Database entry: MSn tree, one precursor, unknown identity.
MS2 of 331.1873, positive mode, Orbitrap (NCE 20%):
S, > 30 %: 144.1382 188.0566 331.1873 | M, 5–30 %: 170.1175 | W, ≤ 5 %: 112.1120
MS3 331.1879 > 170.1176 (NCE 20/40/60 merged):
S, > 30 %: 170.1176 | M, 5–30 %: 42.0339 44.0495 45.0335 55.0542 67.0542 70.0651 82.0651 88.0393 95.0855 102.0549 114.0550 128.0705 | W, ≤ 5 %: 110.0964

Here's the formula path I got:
C16H23N6O2+ -(C7H7N5)-> C9H16NO2+
ADDUCT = [M+H]+
FORMULA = C16H22N6O2
SMILES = COCC1(C)CCN(C(=O)Nc2cnn(-c3ncccn3)c2)CC1
